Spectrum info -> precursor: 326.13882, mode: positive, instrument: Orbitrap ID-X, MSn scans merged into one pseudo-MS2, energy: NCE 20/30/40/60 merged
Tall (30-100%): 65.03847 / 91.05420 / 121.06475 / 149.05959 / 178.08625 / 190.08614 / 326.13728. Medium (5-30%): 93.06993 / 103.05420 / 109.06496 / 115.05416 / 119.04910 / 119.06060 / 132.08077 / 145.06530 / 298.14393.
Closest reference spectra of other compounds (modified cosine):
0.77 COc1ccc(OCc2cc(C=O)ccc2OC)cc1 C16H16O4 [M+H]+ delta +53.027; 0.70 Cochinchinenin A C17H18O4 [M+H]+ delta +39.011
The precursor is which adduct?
[M+H-H2O]+
Monoisotopic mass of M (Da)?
343.1420
Best-fit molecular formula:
C19H21NO5
Functional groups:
amide, alcohol, benzene ring
SMILES:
Cc1ccccc1OCC(=O)NCC(C)(O)c1ccc2c(c1)OCO2
